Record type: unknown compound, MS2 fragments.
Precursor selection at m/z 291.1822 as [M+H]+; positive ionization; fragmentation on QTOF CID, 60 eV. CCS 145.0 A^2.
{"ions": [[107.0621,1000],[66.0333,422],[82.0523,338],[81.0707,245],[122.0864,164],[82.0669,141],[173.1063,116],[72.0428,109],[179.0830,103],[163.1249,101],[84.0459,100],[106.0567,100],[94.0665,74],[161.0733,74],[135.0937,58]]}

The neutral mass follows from [M+H]+ as 291.1822 - 1.0073 = 290.1749 Da.
Q: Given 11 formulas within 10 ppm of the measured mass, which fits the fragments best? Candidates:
C8H22N10S -0.1 ppm, 57%
C15H22N4O2 +2.2 ppm, 69%
C10H23ClN8 +5.2 ppm, 29%
C8H19FN10O +7.5 ppm, 65%
C12H26N4O2S -9.4 ppm, 30%
Top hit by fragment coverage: C15H22N4O2 [+2.2 ppm, RDBE 7]
Peak-by-peak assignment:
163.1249 C10H15N2+, loss of C5H8N2O2
161.0733 C9H9N2O+, loss of C6H14N2O
122.0864 C7H10N2+, loss of C8H13N2O2
107.0621 C6H7N2+, loss of C9H16N2O2
94.0665 C6H8N+, loss of C9H15N3O2
84.0459 C4H6NO+, loss of C11H17N3O
82.0669 C5H8N+, loss of C10H15N3O2
82.0523 C4H6N2+, loss of C11H17N2O2
66.0333 C4H4N+, loss of C11H19N3O2
Assign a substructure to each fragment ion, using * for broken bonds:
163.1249 *C(c1nccn1C1CC1)C(*)(C)C
122.0864 *C(*)c1nccn1C1CC1
107.0621 *c1nccn1C1CC1
84.0459 *C(=O)C1(*)CNC1
Result: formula C15H22N4O2, SMILES CC1(C)CN(C(=O)C2(O)CNC2)C1c1nccn1C1CC1
